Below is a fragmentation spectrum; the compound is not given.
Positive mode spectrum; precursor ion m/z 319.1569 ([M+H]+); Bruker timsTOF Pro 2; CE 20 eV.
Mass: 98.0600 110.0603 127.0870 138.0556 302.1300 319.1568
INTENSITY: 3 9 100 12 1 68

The [M+H]+ assignment implies a neutral mass of 319.1569 - 1.0073 = 318.1496 Da.
Candidates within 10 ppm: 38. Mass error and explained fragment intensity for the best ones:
C17H23N2O2P -0.3 ppm, 100%
C16H19FN4O2 +1.3 ppm, 100%
C19H18N4O +4.9 ppm, 100%
Fragment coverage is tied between C16H19FN4O2 and C19H18N4O; the assignment is C16H19FN4O2 (+1.3 ppm, RDBE 9).
Can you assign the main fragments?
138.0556 C7H8NO2+, loss of C9H12FN3
127.0870 C6H11N2O+, loss of C10H9FN2O
110.0603 C6H8NO+, loss of C10H12FN3O
98.0600 C5H8NO+, loss of C11H12FN3O
Assign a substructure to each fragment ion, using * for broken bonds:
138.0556 *C(=O)CN1CCC(C(*)=O)C1
127.0870 *CN1CCC(C(N)=O)C1
Annotated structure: 1-({[(5-cyano-2-fluorophenyl)methyl](methyl)carbamoyl}methyl)pyrrolidine-3-carboxamide (C16H19FN4O2), CN(Cc1cc(C#N)ccc1F)C(=O)CN1CCC(C(N)=O)C1
